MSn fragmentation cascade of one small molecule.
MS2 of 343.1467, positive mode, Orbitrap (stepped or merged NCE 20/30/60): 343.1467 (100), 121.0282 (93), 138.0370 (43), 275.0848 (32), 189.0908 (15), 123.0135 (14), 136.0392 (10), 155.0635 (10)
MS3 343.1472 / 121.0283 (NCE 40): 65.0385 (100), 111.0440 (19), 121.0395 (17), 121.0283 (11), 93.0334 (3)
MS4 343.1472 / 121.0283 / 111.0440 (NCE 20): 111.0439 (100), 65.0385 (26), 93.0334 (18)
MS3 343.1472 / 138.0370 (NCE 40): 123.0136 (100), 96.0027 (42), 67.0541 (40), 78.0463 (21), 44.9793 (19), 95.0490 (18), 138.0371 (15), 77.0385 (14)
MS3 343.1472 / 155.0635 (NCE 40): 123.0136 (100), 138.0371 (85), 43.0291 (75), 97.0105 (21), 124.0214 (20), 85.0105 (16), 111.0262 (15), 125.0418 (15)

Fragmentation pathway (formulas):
C19H23N2O2S+, minus C12H18N2S gives C7H5O2+
C19H23N2O2S+, minus C12H15NO2 gives C7H8NS+
C19H23N2O2S+, minus C12H12O2 gives C7H11N2S+
Adduct	[M+H]+
Formula	C19H22N2O2S
Smiles	c1cc(C(=O)NN=Cc2ccc(CC)s2)ccc1OC1CCCC1
Name	4-(cyclopentyloxy)-N'-[(5-ethyl-2-thienyl)methylene]benzohydrazide
